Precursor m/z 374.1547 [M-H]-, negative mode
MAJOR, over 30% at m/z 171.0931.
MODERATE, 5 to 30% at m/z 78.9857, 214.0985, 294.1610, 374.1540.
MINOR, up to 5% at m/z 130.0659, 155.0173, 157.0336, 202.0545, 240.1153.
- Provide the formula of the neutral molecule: C19H25N3O3S
- Product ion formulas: 294.1610 C18H20N3O-; 171.0931 C11H11N2-; 78.9857 CH3O2S-
- Please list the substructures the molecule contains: amide; sulfone; benzene ring; pyrazole
- What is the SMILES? Cc1ccc(-c2cc(C(=O)NC3CCC(S(C)(=O)=O)CC3)[nH]n2)cc1C
- Name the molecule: 3-(3,4-dimethylphenyl)-N-(4-methanesulfonylcyclohexyl)-1H-pyrazole-5-carboxamide
- Instrument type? Bruker timsTOF Pro 2
- Energy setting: 40 eV
- CCS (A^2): 199.2
